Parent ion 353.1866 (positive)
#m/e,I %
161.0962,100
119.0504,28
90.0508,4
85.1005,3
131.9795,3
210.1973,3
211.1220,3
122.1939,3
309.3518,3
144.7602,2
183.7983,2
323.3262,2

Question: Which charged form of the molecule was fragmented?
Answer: [M+H]+
Question: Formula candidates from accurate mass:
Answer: C14H24N8OS (-0.2 ppm), C21H24N2O3 (+1.8 ppm), C11H28N8OS2 (-9.7 ppm); 50 CHNOPSFCl formulas within 10 ppm
Question: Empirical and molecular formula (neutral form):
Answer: C21H24N2O3
Question: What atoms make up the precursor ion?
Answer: C21H25N2O3+
Question: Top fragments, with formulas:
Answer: 161.0962 C11H13O+; 119.0504 C8H7O+
Question: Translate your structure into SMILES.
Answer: COc1ccc(C2CCCN2C(=O)CNC(=O)Cc2ccccc2)cc1
Question: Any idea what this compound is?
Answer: N-{2-[2-(4-methoxyphenyl)pyrrolidin-1-yl]-2-oxoethyl}-2-phenylacetamide
Question: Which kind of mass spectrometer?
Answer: Bruker timsTOF Pro 2
Question: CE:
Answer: 40 eV
Question: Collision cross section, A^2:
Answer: 261.9
